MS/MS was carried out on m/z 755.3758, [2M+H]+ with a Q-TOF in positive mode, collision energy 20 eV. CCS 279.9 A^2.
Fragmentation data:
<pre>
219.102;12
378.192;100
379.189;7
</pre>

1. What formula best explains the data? C20H27NO6
2. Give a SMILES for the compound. COc1cc(C(=O)N(CC(=O)O)C2CCOCC2)ccc1OC1CCCC1
